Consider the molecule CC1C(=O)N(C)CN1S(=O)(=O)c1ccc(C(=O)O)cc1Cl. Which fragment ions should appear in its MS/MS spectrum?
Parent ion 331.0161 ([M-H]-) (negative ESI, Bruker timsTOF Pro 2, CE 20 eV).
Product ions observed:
strong (>30%): 174.963 [C6H4ClO2S-] 243.984 [C9H7ClNO3S-]
medium (5-30%): 111.002 180.022 331.017 [C12H12ClN2O5S-]
